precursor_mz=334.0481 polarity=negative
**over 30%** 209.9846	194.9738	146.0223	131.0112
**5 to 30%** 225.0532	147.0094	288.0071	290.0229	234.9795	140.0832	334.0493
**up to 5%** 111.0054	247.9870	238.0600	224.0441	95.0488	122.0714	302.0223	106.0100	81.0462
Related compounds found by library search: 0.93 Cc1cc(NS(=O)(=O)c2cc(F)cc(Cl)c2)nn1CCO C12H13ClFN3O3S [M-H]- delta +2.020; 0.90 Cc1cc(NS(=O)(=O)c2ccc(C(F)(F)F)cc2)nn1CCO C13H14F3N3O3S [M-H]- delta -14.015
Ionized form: [M-H]-
Formula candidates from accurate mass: C11H15Cl2N5O3 (+0.5 ppm), C12H12F3N3O3S (+0.7 ppm), C10H20ClFNO4PS (+9.1 ppm); 95 CHNOPSFCl formulas within 10 ppm
From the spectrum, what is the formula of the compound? C12H12F3N3O3S
Q: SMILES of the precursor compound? Cc1cc(NS(=O)(=O)c2cc(F)c(F)c(F)c2)nn1CCO
Instrument: Bruker timsTOF Pro 2
Collision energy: 40 eV
CCS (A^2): 168.7
